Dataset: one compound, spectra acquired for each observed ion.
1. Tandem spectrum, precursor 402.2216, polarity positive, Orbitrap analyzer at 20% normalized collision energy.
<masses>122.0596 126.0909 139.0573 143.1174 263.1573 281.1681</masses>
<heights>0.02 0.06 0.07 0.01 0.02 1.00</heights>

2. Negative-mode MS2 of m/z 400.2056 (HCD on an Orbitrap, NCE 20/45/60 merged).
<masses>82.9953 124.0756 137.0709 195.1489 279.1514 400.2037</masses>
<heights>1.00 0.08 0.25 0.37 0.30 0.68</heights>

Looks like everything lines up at 401.2143 from 402.2216 as [M+H]+, 401.2129 from 400.2056 as [M-H]- neutral.
formula: C22H31N3O2S
fragments: from the [M-H]- precursor, 195.1489 C11H19N2O-; 137.0709 C7H9N2O-; 124.0756 C7H10NO-; 82.9953 C4H3S-
class: Piperidines / N-acylpiperidines
smiles: Cc1cc(C)c(C(=O)N2CCC(CC(=O)NC(c3cccs3)C(C)C)CC2)[nH]1
name: 2-[1-(3,5-DIMETHYL-1H-PYRROLE-2-CARBONYL)PIPERIDIN-4-YL]-N-[2-METHYL-1-(THIOPHEN-2-YL)PROPYL]ACETAMIDE
